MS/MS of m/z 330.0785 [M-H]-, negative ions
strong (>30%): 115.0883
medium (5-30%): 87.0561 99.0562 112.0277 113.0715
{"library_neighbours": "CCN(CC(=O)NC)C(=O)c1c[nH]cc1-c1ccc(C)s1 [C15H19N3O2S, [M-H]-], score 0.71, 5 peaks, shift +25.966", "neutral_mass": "331.0854", "candidate_formulas": "C14H19Cl2N3O2 (+1.0 ppm), C18H15F2NOS (+4.6 ppm), C12H18Cl2F3N3 (+8.4 ppm), C13H10FN7O3 (+8.6 ppm), C10H14F5N5S (-9.8 ppm); 73 CHNOPSFCl formulas within 10 ppm", "formula": "C14H19Cl2N3O2", "smiles": "CCN(CC(=O)NC)C(=O)NC(C)c1ccc(Cl)c(Cl)c1", "instrument": "Bruker timsTOF Pro 2", "collision_energy": "40 eV", "ccs": "176.8"}
